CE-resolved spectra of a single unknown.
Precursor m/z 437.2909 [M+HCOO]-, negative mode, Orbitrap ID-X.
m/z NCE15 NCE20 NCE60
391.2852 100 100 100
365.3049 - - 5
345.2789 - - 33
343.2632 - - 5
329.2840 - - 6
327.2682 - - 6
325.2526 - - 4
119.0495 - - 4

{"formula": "C24H40O4", "class": "Lipids and lipid-like molecules > Steroids and steroid derivatives", "smiles": "CC(CCC(=O)O)C1CCC2C3C(O)CC4CCCCC4(C)C3CC(O)C12C", "name": "Isodeoxycholic acid"}
